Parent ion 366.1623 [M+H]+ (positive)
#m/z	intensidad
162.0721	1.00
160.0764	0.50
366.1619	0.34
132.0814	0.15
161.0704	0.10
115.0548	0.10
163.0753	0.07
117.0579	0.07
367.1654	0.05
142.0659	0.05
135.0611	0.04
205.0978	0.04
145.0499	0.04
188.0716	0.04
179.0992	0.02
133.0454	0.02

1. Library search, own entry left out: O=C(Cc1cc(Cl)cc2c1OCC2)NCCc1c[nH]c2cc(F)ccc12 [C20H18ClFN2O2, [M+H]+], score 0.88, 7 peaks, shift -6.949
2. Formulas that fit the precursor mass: C15H26Cl2FN5 (+0.3 ppm), C21H20FN3O2 (+2.9 ppm), C11H26F2N3O6P (+6.3 ppm), C11H24FN9S2 (-8.2 ppm); 68 CHNOPSFCl formulas within 10 ppm
3. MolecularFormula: C21H20FN3O2
4. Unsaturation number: 13
5. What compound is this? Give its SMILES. CN1C(=O)CC(C(=O)NCCc2c[nH]c3ccc(F)cc23)c2ccccc21
6. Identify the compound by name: N-[2-(5-fluoro-1H-indol-3-yl)ethyl]-1-methyl-2-oxo-1,2,3,4-tetrahydroquinoline-4-carboxamide
7. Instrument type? Bruker timsTOF Pro 2
8. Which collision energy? stepped 20/40/60 eV
9. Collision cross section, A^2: 178.5
